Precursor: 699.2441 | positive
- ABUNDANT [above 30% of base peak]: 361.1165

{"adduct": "[2M+Na]+", "neutral_mass": "338.1267", "formula": "C19H18N2O4", "instrument": "Bruker timsTOF Pro 2", "collision_energy": "20 eV", "ccs": "252.9"}
